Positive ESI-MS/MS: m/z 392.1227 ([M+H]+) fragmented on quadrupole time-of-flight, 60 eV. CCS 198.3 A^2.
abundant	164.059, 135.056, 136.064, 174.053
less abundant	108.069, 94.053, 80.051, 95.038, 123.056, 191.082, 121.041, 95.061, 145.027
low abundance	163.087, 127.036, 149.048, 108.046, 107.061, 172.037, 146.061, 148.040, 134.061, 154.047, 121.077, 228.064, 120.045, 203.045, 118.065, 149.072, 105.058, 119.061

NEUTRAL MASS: 391.1144
FORMULA: C19H16F3N3O3
SMILES: O=C1C(Nc2ccc3c(c2)OCC(=O)N3)CCN1c1ccc(C(F)(F)F)cc1
